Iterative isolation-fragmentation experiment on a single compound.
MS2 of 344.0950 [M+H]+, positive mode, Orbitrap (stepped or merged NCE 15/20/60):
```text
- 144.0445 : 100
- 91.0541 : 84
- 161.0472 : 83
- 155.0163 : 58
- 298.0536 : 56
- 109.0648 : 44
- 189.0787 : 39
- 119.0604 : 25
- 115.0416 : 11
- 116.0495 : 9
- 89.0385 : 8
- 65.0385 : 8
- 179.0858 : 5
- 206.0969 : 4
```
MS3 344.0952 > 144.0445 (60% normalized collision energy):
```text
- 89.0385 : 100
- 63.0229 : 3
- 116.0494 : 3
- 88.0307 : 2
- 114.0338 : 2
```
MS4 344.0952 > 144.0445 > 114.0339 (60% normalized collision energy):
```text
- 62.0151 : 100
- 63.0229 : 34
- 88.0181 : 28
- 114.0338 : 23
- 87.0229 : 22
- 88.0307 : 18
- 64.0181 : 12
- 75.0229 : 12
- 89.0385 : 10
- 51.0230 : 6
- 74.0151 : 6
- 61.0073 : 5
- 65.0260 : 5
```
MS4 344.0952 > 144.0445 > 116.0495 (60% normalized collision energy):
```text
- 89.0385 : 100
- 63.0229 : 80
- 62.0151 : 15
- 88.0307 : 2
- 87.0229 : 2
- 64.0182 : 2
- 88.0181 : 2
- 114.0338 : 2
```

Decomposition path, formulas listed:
C18H18NO4S+ -(C9H12O3S)-> C9H6NO+ -(CH2O)-> C8H4N+
C18H18NO4S+ -(C9H12O3S)-> C9H6NO+ -(CO)-> C8H6N+
1. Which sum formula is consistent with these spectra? C18H17NO4S
2. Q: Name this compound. NOD-IN-1
3. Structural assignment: c1c(C(=O)OCC)n(S(=O)(=O)c2ccc(C)cc2)c2ccccc12
